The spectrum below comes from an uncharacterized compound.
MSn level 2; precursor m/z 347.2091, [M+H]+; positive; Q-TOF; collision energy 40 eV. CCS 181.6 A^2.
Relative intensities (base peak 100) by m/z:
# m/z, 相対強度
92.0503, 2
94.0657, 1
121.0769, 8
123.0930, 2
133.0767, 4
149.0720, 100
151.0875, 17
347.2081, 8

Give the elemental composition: C18H26N4O3
Propose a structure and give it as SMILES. CN(C)c1ccncc1C(=O)N1CCC(C2OCCC2C(N)=O)CC1
